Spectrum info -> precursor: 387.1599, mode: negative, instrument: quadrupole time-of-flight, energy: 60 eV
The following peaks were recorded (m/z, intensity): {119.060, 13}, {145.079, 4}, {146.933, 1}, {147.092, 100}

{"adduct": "[M+Cl]-", "formula": "C20H24N4O2", "rdbe": "11", "groups": "urea, pyridine", "smiles": "O=C(Nc1cnc2c(c1)CCCC2)NC1CCCOC1c1ccncc1"}
